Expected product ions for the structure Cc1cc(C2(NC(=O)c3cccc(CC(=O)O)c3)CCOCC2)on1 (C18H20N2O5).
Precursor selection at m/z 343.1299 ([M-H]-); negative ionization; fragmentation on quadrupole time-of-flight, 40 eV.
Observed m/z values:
Ion m/z = 244.096 199.065 198.093 186.090 181.097 170.099 161.024 152.071 136.063 135.045 127.076 122.062 120.043 108.047 95.027 94.067
rel. int. = 217 81 69 133 999 76 146 241 65 393 95 80 79 76 63 96
